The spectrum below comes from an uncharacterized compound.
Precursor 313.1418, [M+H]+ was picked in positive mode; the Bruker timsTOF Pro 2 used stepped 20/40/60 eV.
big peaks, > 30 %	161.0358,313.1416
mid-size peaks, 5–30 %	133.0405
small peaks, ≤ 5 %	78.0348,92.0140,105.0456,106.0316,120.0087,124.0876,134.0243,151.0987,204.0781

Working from [M+H]+: M = 313.1418 - 1.0073 = 312.1345 Da.
Mass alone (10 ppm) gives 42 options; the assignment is C15H16N6O2, error +3.4 ppm, RDBE 11.
Taking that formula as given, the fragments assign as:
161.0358 C8H5N2O2+, loss of C7H12N4
133.0405 C7H5N2O+, loss of C8H12N4O
105.0456 C6H5N2+, loss of C9H12N4O2
Candidate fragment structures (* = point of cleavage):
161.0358 *C(=O)c1cnc2onc(C)c2c1
133.0405 *c1cnc2onc(C)c2c1
The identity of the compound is CCc1nnc2n1CCN(C(=O)c1cnc3onc(C)c3c1)C2, formula C15H16N6O2.
